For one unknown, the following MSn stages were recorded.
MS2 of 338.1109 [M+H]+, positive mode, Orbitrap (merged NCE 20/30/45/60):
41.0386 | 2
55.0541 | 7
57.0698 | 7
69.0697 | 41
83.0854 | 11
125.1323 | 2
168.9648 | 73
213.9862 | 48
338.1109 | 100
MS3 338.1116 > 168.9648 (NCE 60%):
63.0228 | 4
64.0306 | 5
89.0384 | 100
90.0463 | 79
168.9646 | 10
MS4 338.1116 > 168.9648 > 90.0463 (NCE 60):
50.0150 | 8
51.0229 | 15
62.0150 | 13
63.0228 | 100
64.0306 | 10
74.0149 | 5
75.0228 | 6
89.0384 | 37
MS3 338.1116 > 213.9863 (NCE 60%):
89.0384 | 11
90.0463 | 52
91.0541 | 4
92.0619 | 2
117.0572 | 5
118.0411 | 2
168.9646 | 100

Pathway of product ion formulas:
C17H25BrNO+ -(C10H19NO)-> C7H6Br+ -(Br)-> C7H6+
C17H25BrNO+ -(C9H16)-> C8H9BrNO+
- Chemical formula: C17H24BrNO
- SMILES: CC1CC(NC(=O)Cc2ccc(Br)cc2)CC(C)(C)C1
